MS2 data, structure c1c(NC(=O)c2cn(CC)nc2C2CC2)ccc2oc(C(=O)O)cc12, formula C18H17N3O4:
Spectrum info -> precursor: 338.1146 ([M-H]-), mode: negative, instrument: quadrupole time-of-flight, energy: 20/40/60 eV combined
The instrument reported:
idx	mz	I	assignment
1	294.125	999	C17H16N3O2-
2	131.038	112	C8H5NO-
3	158.025	81	C9H4NO2-
4	132.046	41	C8H6NO-
CCS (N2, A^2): 200.3
